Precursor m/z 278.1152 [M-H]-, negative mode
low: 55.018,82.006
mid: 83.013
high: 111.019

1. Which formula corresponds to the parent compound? C13H17N3O4
2. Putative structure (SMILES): c1(=O)ccc(=O)[nH]n1CCC(=O)N1CCC2CC2(O)C1
3. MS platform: Orbitrap ID-X
4. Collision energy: NCE 60
